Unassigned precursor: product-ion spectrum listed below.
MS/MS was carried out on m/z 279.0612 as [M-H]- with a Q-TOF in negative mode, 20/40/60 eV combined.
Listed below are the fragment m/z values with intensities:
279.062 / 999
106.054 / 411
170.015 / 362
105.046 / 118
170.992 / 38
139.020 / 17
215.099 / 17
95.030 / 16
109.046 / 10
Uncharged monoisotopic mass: 280.0682. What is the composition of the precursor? C13H12FN2O2S-. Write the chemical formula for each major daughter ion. 170.015 C6H6N2O2S-, 106.054 C6H6N2-, 105.046 C6H5N2-. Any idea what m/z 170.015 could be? C6H6N2O2S-. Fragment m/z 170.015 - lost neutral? C7H6F. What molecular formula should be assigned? C13H13FN2O2S. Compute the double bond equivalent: 8. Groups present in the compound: sulfonamide; benzene ring; pyridine; aryl fluoride. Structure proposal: Cc1cccnc1NS(=O)(=O)Cc1cccc(F)c1. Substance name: 1-(3-fluorophenyl)-N-(3-methylpyridin-2-yl)methanesulfonamide.
